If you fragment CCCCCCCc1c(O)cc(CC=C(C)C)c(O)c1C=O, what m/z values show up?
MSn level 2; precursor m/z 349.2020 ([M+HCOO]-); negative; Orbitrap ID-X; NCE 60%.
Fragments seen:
MAJOR [> 30 %]	44.998 / 121.029 [C7H5O2-] / 149.024 [C8H5O3-] / 204.078 [C12H12O3-]
MODERATE [5–30 %]	135.045 [C8H7O2-] / 163.040 [C9H7O3-] / 219.138 [C14H19O2-] / 275.200 [C18H27O2-]
